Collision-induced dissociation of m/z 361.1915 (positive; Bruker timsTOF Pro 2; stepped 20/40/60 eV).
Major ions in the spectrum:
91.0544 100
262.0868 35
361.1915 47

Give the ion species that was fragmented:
[M+H]+
So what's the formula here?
C23H24N2O2
Annotated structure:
O=C(c1cn(Cc2ccccc2)c2ccccc2c1=O)N1CCCCCC1
